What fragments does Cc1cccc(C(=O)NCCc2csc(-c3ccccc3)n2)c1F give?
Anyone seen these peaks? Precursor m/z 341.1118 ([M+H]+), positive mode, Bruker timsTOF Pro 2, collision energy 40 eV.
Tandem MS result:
+, up to 5% at m/z 83.0291	190.0509.
++, 5 to 30% at m/z 85.0107	109.0450 [C7H6F+].
+++, over 30% at m/z 137.0403 [C8H6FO+]	188.0534.
